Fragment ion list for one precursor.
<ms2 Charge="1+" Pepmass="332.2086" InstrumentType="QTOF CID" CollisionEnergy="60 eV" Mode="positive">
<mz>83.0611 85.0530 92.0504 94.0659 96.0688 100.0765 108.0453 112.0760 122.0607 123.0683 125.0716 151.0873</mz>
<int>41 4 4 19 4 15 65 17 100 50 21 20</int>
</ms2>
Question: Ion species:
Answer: [M+H]+
Question: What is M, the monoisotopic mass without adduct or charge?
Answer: 331.2008
Question: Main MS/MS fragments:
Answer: 151.0873 C8H11N2O+; 125.0716 C6H9N2O+; 122.0607 C7H8NO+; 112.0760 C6H10NO+; 108.0453 C6H6NO+; 100.0765 C5H10NO+; 94.0659 C6H8N+; 83.0611 C4H7N2+
Question: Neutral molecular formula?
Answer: C17H25N5O2
Question: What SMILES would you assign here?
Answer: COc1ccc(CNCC2OCCN(C)C2c2cncn2C)cn1
